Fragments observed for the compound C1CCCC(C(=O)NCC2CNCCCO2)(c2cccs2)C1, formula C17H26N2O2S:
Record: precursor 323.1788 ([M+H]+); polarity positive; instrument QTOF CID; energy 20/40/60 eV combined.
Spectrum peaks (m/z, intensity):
81.070 30 C6H9+
97.011 536 C5H5S+
114.092 111 C6H12NO+
123.027 29 C7H7S+
165.074 331 C10H13S+
323.180 999 C17H27N2O2S+
CCS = 175.1
